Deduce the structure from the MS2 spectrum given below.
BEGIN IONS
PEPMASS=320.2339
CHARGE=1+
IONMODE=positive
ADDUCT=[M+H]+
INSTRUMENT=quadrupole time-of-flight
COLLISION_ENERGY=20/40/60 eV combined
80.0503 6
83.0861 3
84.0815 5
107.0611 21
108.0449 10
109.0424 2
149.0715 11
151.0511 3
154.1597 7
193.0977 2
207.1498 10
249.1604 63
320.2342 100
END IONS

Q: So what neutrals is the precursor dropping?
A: C4H9N (pyrrolidine) to 249.1604
Q: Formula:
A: C18H29N3O2
Q: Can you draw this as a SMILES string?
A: Cc1onc(C2CC2)c1C(=O)NC(CC(C)C)CN1CCCC1
Q: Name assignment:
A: 3-cyclopropyl-5-methyl-N-[(2S)-4-methyl-1-(pyrrolidin-1-yl)pentan-2-yl]-1,2-oxazole-4-carboxamide
